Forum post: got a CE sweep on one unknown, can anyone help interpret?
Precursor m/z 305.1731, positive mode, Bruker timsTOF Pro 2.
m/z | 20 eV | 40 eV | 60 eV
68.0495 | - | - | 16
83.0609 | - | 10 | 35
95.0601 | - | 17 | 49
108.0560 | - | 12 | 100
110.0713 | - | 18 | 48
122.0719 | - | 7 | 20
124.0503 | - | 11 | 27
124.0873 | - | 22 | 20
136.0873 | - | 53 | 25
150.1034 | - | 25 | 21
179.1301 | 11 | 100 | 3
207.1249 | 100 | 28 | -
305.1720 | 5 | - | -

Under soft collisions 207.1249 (C10H15N4O+) leads; under hard collisions 108.0560 (C5H6N3+) leads.
What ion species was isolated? [M+H]+
What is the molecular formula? C14H20N6O2
Proposed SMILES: CCc1noc(C(C)N2CCN(c3cnn(C)c3)C(=O)C2)n1
